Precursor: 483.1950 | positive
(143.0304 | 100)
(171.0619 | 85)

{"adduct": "[M+H]+", "formula": "C24H24F2N6O3", "fragments": "171.0619 C9H9F2O+; 143.0304 C7H5F2O+", "groups": "methoxy, benzene ring, pyridine, pyrazole, pyrimidine, aryl fluoride", "smiles": "CCOc1cc(F)c(Cn2nc(-c3ncc(OC)c(Nc4ccncc4)n3)c(C)c2OC)c(F)c1", "instrument": "Orbitrap ID-X", "collision_energy": "stepped or merged NCE 20/30/60"}
